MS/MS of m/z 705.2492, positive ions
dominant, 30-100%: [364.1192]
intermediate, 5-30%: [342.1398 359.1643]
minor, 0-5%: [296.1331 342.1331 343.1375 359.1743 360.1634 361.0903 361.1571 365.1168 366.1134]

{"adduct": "[2M+Na]+", "formula": "C16H23NO5S", "instrument": "Bruker timsTOF Pro 2", "collision_energy": "20 eV", "ccs": "256.6"}
